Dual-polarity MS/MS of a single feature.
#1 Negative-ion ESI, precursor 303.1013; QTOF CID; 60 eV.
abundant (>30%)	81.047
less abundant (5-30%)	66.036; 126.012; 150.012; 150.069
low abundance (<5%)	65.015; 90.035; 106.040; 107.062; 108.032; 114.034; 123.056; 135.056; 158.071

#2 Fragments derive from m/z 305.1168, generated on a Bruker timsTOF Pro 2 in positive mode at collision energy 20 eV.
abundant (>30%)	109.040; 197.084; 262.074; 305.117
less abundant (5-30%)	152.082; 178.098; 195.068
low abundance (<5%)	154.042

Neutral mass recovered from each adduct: 304.1086 from 303.1013 as [M-H]-; 304.1095 from 305.1168 as [M+H]+.
Formula: C15H17ClN4O
Fragments: from the [M-H]- precursor, 150.012 C8H5ClN-, 126.012 C6H5ClN-, 123.056 C6H7N2O-, 81.047 C4H5N2-, 66.036 C4H4N-
Smiles: c1(Cl)cccc(N2CCN(C(=O)c3cc(C)n[nH]3)CC2)c1
Name: 1-(3-chlorophenyl)-4-(3-methyl-1H-pyrazole-5-carbonyl)piperazine
